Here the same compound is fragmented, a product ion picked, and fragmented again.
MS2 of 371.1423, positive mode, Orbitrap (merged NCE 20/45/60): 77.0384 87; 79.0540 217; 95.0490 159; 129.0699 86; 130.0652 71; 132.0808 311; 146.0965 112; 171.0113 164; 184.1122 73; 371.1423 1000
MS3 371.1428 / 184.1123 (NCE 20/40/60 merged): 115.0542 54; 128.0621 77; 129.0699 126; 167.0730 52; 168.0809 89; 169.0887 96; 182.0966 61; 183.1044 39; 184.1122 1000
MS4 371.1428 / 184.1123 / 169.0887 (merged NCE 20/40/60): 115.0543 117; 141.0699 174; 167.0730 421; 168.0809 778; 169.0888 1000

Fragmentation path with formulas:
C20H23N2O3S+, minus C7H9NO3S gives C13H14N+, minus CH3 gives C12H11N+
Q: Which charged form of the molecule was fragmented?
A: [M+H]+
Q: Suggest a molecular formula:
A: C20H22N2O3S
Q: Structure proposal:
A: COc1ccccc1S(=O)(=O)NCC#CCN1CCc2ccccc2C1
